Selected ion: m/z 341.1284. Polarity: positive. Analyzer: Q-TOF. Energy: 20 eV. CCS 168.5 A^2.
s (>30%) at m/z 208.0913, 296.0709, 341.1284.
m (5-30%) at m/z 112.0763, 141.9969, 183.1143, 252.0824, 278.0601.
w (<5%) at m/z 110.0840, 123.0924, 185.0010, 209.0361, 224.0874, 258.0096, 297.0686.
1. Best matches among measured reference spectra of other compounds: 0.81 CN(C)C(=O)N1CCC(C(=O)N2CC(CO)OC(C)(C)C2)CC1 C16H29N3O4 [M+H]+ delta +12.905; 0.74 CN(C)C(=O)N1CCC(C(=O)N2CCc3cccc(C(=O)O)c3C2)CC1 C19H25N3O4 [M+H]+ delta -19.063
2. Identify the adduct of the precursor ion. [M+H]+
3. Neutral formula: C14H20N4O4S
4. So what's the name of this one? 2-({[1-(dimethylcarbamoyl)piperidin-4-yl]formamido}methyl)-1,3-thiazole-4-carboxylic acid
5. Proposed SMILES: CN(C)C(=O)N1CCC(C(=O)NCc2nc(C(=O)O)cs2)CC1
